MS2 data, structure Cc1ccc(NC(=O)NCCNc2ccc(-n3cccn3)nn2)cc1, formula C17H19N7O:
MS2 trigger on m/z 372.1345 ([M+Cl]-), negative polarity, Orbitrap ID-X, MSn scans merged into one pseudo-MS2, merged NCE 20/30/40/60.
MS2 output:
+++, over 30% | 41.9983 [CNO-], 67.0300 [C3H3N2-], 203.1048 [C9H11N6-], 229.0839 [C10H9N6O-], 372.1346
++, 5 to 30% | 336.1577 [C17H18N7O-]
+, up to 5% | 65.0144 [C3HN2-], 160.0629 [C7H6N5-], 174.0785 [C8H8N5-]
